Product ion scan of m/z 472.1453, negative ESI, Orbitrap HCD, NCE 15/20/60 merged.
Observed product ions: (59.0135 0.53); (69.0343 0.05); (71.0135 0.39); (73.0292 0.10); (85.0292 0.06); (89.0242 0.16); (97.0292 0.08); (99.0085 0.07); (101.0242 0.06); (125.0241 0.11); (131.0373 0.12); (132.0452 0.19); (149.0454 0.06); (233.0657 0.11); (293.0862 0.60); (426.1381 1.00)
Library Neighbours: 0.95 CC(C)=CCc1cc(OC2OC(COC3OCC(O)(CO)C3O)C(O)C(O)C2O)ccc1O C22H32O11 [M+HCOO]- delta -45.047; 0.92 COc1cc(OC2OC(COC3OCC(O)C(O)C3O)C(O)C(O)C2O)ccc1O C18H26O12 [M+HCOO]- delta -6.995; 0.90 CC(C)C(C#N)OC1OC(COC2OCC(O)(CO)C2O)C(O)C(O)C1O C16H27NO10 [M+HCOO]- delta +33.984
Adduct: [M+HCOO]-
Formula: C19H25NO10
Fragments: 426.1381 C19H24NO10-; 293.0862 C11H17O9-; 132.0452 C8H6NO-; 71.0135 C3H3O2-; 59.0135 C2H3O2-
Smiles: OCC1(O)COC(OCC2OC(Oc3c[nH]c4ccccc34)C(O)C(O)C2O)C1O
